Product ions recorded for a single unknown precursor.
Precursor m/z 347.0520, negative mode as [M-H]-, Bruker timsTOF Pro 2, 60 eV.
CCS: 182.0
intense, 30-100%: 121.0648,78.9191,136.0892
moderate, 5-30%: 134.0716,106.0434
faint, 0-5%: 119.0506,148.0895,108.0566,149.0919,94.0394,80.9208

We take [M-H]-, so the intact neutral weighs 347.0520 + 1.0073 = 348.0593 Da.
The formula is C15H17BrN4O (+2.0 ppm, RDBE 9).
Working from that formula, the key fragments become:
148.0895 C8H10N3-, loss of C7H6BrNO
136.0892 C7H10N3-, loss of C8H6BrNO
134.0716 C7H8N3-, loss of C8H8BrNO
108.0566 C5H6N3-, loss of C10H10BrNO
78.9191 Br-, loss of C15H16N4O; bromide
Substructures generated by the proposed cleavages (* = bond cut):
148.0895 *CCC(CC*)c1n[nH]c(C)n1
Answer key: 1-(4-bromobenzoyl)-4-(5-methyl-1H-1,2,4-triazol-3-yl)piperidine (C15H17BrN4O); SMILES Cc1nc(C2CCN(C(=O)c3ccc(Br)cc3)CC2)n[nH]1
